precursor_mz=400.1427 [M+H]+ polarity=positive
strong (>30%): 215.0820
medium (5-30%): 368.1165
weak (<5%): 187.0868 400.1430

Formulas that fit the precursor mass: C21H22ClN3O3 (+1.1 ppm), C13H26ClN5O5S (+2.8 ppm), C19H18FN5O4 (+2.9 ppm), C16H28ClF2N3S2 (-6.8 ppm); 133 CHNOPSFCl formulas within 10 ppm. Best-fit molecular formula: C21H22ClN3O3. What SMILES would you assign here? COc1ccccc1-c1nn(C)cc1C(=O)NCC(OC)c1ccccc1Cl. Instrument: Bruker timsTOF Pro 2. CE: 20 eV. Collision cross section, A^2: 192.9.
